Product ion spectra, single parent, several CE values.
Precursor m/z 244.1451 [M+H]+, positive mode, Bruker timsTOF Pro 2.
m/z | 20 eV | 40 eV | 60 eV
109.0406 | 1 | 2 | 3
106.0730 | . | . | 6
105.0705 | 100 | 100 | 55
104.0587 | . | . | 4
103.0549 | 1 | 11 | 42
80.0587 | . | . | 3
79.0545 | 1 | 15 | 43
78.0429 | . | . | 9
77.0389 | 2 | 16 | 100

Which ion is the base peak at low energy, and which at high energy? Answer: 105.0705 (C8H9+) and 77.0389 (C6H5+), respectively.
FRAGMENTS: 105.0705 C8H9+; 103.0549 C8H7+; 79.0545 C6H7+; 77.0389 C6H5+
FORMULA: C14H17N3O
SMILES: Cc1cc(C(=O)N(C)Cc2ccccc2C)[nH]n1
